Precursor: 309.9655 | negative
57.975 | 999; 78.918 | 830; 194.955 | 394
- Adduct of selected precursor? [M-H]-
- what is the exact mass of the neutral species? 310.9728
- Formula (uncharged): C11H10BrN3OS
- Which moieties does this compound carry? thioether; benzene ring; aryl bromide
- Structure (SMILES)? CC1SC(NN=Cc2cccc(Br)c2)=NC1=O
- Instrument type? Orbitrap ID-X
- Collision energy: NCE 60%
